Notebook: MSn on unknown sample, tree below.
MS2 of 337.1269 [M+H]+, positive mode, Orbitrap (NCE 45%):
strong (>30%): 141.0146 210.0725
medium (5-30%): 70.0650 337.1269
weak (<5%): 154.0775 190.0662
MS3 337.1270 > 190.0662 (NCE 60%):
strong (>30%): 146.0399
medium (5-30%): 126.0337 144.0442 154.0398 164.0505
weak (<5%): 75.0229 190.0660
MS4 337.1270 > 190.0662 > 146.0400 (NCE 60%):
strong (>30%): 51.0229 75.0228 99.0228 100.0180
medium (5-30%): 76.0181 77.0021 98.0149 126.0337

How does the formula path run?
C16H16F3N4O+ -(C5H7F2N3)-> C11H9FNO+ -(C2H4O)-> C9H5FN+
formula: C16H15F3N4O
smiles: C1CN(C(=O)c2c(F)cccc2F)CCN1c1ncnc(C)c1F
name: 4-[4-(2,6-difluorobenzoyl)piperazin-1-yl]-5-fluoro-6-methylpyrimidine
